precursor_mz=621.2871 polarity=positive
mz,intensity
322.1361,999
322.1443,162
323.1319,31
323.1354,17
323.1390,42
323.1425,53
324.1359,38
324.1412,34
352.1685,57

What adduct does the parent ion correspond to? [2M+Na]+. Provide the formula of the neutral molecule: C14H17N7O. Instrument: Bruker timsTOF Pro 2. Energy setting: 40 eV. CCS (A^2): 264.1.
